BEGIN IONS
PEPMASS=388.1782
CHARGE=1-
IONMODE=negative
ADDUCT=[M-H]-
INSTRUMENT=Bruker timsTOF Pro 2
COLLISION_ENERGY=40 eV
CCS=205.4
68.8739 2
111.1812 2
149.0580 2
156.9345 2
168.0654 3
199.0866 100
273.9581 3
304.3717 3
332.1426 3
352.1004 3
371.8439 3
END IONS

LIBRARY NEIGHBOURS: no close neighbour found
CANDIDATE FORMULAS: C22H23N5O2 (+0.8 ppm), C12H32N5O5PS (-1.8 ppm), C19H29F2NO3S (+4.8 ppm), C16H27F4NO5 (+7.6 ppm), C19H33ClNO3P (-8.2 ppm); 76 CHNOPSFCl formulas within 10 ppm
FORMULA: C22H23N5O2
SMILES: O=C(Cn1cnc(NC(=O)C(c2ccccc2)C2CC2)n1)NCc1ccccc1
